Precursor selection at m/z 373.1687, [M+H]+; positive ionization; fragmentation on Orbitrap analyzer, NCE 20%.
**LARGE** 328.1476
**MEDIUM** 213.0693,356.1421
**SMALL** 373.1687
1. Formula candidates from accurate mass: C19H24N4O2S (-1.5 ppm), C19H30ClO3P (-1.8 ppm), C19H21F5N2 (-2.9 ppm), C16H26Cl2N6 (+4.9 ppm); 42 CHNOPSFCl formulas within 5 ppm
2. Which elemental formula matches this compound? C19H24N4O2S
3. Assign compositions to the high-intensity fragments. 356.1421 C19H22N3O2S+; 328.1476 C18H22N3OS+
4. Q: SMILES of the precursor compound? CC(c1ccccc1)C(NC(=O)c1csc(N2CCCCC2)n1)C(N)=O
